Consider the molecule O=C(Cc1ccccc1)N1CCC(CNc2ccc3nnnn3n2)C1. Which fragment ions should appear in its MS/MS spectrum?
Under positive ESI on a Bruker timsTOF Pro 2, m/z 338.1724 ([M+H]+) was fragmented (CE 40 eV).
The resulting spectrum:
30-100%: 91.0545. 5-30%: 70.0655 79.0543 82.0654 84.0811 95.0606 97.0762 112.0758 188.1074 202.1222.
CCS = 175.8
